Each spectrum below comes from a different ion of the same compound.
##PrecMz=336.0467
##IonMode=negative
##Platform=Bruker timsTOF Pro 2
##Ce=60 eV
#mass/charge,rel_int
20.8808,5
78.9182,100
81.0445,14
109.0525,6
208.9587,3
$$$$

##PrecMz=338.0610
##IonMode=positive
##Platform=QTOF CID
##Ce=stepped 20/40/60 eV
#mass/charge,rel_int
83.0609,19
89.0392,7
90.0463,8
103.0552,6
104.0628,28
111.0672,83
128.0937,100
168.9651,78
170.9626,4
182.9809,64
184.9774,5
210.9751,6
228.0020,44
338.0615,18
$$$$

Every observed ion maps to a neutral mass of 337.0540 from 336.0467 as [M-H]-, 337.0537 from 338.0610 as [M+H]+.
Question: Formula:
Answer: C13H16BrN5O
Question: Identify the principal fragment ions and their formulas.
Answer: from the [M-H]- precursor, 208.9587 C9H6BrO-; 109.0525 C4H5N4-; 78.9182 Br-
Question: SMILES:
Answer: CC(C)(NC(=O)CCc1ccc(Br)cc1)c1nnn[nH]1
